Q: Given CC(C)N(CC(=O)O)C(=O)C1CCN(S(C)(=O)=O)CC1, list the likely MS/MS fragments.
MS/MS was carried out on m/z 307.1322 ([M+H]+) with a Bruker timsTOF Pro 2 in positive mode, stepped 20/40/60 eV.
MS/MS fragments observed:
s (> 30 %): 84.081	118.087	162.059. m (5–30 %): 82.065	108.012	190.054	289.122	307.132.
